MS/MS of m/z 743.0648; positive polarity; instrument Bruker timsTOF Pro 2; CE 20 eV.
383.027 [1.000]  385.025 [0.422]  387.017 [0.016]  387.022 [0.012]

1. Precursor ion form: [2M+Na]+
2. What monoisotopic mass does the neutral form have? 360.0369
3. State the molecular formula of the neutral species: C14H17ClN2O3S2
